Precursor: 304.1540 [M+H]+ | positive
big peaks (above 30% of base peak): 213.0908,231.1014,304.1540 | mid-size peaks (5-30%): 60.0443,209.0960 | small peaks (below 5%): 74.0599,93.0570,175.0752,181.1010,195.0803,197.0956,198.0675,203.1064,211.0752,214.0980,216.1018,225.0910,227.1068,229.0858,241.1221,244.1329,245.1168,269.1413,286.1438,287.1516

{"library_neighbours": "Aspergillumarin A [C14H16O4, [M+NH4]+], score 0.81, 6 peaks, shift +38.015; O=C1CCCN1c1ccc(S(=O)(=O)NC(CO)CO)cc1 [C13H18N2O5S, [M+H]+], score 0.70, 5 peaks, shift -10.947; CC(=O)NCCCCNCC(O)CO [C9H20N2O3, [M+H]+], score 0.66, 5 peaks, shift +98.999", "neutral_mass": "303.1471", "formula": "C17H21NO4", "class": "Alkaloids and derivatives > Amaryllidaceae alkaloids", "groups": "alcohol; methoxy; benzene ring", "name": "Galanthamine N-Oxide", "smiles": "COc1ccc2c3c1OC1CC(O)C=CC31CC[N+](C)([O-])C2", "instrument": "Orbitrap ID-X", "collision_energy": "NCE 30"}
